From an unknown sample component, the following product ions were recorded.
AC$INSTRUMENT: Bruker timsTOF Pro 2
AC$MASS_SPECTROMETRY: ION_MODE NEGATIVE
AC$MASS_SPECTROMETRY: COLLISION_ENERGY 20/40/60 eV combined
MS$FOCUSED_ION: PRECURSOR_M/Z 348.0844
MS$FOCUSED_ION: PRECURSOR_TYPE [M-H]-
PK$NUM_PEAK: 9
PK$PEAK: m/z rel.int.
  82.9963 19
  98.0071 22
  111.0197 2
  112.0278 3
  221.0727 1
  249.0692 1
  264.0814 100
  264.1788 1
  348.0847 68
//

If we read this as [M-H]-, the neutral should be 348.0844 + 1.0073 = 349.0917 Da.
Formula: C16H19N3O2S2, -0.6 ppm, RDBE 9 (one of 99 candidates at 10 ppm).
Diagnostic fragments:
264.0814 C12H14N3O2S-, loss of C4H4S
98.0071 C4H4NS-, loss of C12H14N2O2S
82.9963 C4H3S-, loss of C12H15N3O2S
Best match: N-[cyclopropyl(4-methyl-1,3-thiazol-2-yl)methyl]-2-[(thiophen-2-yl)formamido]propanamide (C16H19N3O2S2), SMILES Cc1csc(C(NC(=O)C(C)NC(=O)c2cccs2)C2CC2)n1
